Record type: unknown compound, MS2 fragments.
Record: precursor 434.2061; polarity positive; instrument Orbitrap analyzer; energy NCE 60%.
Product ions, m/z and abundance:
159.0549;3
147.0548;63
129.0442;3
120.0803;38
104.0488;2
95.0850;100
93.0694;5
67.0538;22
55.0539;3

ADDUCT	[M+H]+
NEUTRAL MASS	433.2002
PRECURSOR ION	C25H28N3O4+
DIAGNOSTIC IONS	120.0803 = phenylalanine immonium
FORMULA	C25H27N3O4
SMILES	O=C(NC(Cc1ccccc1)C(=O)O)C1CCC(Cn2cnc3ccccc3c2=O)CC1
